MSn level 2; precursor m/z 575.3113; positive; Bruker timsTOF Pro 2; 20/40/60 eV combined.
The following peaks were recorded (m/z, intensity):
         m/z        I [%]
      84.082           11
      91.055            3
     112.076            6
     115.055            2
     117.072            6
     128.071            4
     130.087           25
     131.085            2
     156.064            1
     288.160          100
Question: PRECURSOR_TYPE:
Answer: [2M+H]+
Question: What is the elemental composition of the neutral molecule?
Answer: C17H21NO3
Question: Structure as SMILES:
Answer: C1CC(C)(C(=O)O)CN1C(=O)CCC=Cc1ccccc1
